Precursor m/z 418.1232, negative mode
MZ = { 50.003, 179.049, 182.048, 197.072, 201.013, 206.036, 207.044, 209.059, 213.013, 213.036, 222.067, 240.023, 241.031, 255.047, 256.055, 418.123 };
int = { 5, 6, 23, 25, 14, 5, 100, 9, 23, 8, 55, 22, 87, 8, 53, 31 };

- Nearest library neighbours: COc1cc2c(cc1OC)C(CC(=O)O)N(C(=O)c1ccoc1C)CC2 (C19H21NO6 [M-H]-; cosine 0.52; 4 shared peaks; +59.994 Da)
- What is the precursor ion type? [M-H]-
- What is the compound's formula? C23H21N3O3S
- Annotate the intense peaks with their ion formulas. 256.055 C13H10N3OS-, 240.023 C12H6N3OS-, 222.067 C13H8N3O-, 201.013 C10H5N2OS-, 182.048 C11H6N2O-
- Enter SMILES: COc1cccc(CCC(=O)Nc2ccc3c(c2)Sc2ncccc2C(=O)N3C)c1
- Instrument: Orbitrap ID-X, MSn scans merged into one pseudo-MS2
- Collision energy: merged NCE 20/40/45/60
